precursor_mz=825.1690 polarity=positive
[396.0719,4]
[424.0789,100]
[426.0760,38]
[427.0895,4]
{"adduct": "[2M+Na]+", "formula": "C18H16ClN5O4", "precursor_ion": "C36H32Cl2N10NaO8+", "rdbe": "13", "instrument": "Bruker timsTOF Pro 2", "collision_energy": "40 eV", "ccs": "257.4"}
